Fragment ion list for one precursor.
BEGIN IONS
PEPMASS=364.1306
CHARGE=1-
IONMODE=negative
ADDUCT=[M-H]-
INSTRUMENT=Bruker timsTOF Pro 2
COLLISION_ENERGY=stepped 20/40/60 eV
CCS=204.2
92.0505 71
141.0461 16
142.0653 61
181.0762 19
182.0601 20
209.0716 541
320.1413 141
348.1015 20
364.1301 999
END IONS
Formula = C20H19N3O4
Smiles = CC1(C(=O)O)CCN(C(=O)c2cc(-c3ccco3)nn2-c2ccccc2)C1
